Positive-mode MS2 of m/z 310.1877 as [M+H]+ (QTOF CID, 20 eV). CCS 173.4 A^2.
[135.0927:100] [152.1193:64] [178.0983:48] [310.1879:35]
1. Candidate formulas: C14H23N5O3 (+1.1 ppm), C11H24FN5O4 (-2.6 ppm), C14H26ClF2N3 (+6.8 ppm), C12H22F3N5O (+9.0 ppm); 14 CHNOPSFCl formulas within 10 ppm
2. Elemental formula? C14H23N5O3
3. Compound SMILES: CCOC(=O)NCCNC(=O)NCc1cn2c(n1)CCCC2
